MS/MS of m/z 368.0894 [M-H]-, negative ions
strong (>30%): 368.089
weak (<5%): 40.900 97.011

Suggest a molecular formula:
C19H19N3OS2
Ion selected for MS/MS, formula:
C19H18N3OS2-
Proposed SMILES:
c1(C)cccc(-n2nc3c(c2NC(=O)Cc2cccs2)CSC3)c1C
MS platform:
Orbitrap ID-X
Collision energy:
NCE 20%
